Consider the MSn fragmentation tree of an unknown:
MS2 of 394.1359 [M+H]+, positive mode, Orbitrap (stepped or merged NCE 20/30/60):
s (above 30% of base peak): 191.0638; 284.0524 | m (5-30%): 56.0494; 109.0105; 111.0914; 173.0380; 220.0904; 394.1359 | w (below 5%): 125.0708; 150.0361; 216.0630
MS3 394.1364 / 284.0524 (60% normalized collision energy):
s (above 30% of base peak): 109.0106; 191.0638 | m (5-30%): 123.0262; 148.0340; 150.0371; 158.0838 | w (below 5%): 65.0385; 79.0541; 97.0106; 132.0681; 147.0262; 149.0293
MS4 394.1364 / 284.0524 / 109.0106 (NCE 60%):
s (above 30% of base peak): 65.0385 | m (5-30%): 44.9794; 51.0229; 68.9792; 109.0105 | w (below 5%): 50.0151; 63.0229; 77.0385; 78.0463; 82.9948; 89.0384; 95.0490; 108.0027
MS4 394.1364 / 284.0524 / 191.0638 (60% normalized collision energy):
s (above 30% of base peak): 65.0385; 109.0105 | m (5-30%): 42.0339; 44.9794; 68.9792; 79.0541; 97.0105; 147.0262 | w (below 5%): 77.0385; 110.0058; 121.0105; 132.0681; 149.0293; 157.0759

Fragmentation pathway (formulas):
C17H24N5O2S2+, minus C6H10N2 gives C11H14N3O2S2+, minus CH3NO2S gives C10H11N2S+
Formula	C17H23N5O2S2
Smiles	C(CNS(=O)(=O)c1c(C)nn(C)c1C)n1nc(C)c(-c2ccsc2)c1C
